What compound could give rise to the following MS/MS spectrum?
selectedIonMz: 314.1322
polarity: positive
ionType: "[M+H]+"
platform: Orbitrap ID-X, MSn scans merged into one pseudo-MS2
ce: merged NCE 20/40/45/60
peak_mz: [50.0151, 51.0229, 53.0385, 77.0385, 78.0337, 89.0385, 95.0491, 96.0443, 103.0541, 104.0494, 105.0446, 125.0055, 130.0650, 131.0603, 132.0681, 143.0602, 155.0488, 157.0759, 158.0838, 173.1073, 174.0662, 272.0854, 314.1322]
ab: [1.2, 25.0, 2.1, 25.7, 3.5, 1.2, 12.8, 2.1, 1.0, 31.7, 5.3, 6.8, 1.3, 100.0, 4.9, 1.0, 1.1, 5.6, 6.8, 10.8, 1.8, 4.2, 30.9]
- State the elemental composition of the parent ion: C17H20N3OS+
- The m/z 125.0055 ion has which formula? C6H5OS+
- Motif-indicating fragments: 77.0385 = phenyl
- MolecularFormula: C17H19N3OS
- Which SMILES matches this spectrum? c12cc(CNC(=O)c3ccc(C)s3)ccc1n(C(C)C)cn2
- Proper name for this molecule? 5-METHYL-N-{[1-(PROPAN-2-YL)-1H-1,3-BENZODIAZOL-5-YL]METHYL}THIOPHENE-2-CARBOXAMIDE
